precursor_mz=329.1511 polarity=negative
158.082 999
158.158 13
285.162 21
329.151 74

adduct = [M-H]-
formula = C18H22N2O4
smiles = Cn1cc(CC(=O)N(CC(=O)O)C2CCOCC2)c2ccccc21
name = 2-[2-(1-methyl-1H-indol-3-yl)-N-(oxan-4-yl)acetamido]acetic acid
instrument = Bruker timsTOF Pro 2
collision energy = 20 eV
ccs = 183.3
